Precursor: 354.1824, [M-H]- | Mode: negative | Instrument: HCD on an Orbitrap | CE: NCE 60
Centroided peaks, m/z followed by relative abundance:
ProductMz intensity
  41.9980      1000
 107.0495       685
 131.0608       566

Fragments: 131.0608 C8H7N2-, 41.9980 CNO-
Diagnostic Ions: 41.9980 = cyanate
Formula: C20H25N3O3
Smiles: CC(C)(C)n1nc(C2CCC(=O)C2)cc1NC(=O)OCc1ccccc1
